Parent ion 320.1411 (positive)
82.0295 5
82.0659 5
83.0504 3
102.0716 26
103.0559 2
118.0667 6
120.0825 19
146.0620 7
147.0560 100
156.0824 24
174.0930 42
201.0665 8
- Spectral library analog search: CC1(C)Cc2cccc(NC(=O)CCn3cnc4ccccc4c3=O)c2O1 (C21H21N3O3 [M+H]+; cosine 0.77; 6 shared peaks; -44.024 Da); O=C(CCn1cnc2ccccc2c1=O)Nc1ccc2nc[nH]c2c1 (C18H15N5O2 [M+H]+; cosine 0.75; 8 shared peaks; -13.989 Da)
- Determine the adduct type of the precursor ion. [M+H]+
- Identify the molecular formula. C16H18FN3O3
- Major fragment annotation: 174.0930 C8H13FNO2+; 156.0824 C8H11FNO+; 102.0716 C5H9FN+
- Substructures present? amide, alcohol, benzene ring, pyrrolidine, pyrimidine
- Assigned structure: O=C(CCn1cnc2ccccc2c1=O)N1CC(F)CC1CO
- What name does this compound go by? 3-{3-[(2S,4S)-4-fluoro-2-(hydroxymethyl)pyrrolidin-1-yl]-3-oxopropyl}-3,4-dihydroquinazolin-4-one
- Which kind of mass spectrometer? Bruker timsTOF Pro 2
- Collision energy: 40 eV
- CCS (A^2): 166.6
